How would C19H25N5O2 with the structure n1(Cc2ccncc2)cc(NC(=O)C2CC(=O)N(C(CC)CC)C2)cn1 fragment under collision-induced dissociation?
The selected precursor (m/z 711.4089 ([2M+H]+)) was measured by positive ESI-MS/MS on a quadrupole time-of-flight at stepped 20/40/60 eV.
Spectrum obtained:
```text
(100.1129,22) C6H14N+
(257.1048,79) C13H13N4O2+
(286.1306,282) C14H16N5O2+
(356.2088,1000) C19H26N5O2+
```
